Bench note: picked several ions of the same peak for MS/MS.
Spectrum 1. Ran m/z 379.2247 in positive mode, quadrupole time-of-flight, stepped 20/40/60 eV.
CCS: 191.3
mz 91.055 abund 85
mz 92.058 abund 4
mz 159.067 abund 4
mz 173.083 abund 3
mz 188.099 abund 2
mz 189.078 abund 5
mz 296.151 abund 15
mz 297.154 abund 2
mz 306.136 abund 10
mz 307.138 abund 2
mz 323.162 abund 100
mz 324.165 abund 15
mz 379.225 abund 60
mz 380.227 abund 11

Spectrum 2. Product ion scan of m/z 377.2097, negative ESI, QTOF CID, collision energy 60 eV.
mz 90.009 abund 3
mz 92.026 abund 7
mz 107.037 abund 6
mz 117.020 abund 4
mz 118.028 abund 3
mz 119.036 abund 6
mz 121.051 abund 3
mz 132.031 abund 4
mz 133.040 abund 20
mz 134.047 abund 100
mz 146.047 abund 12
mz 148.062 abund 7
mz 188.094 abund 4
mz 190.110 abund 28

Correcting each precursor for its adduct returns 378.2174 from 379.2247 as [M+H]+, 378.2170 from 377.2097 as [M-H]-.
Assigned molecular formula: C21H26N6O. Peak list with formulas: from the [M+H]+ precursor, 323.162 C17H19N6O+; 306.136 C17H16N5O+; 159.067 C8H7N4+; 91.055 C7H7+. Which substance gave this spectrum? 1-benzyl-4-[({1-tert-butyl-1H-pyrazolo[3,4-d]pyrimidin-4-yl}amino)methyl]pyrrolidin-2-one. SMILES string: CC(C)(C)n1ncc2c(NCC3CC(=O)N(Cc4ccccc4)C3)ncnc21.
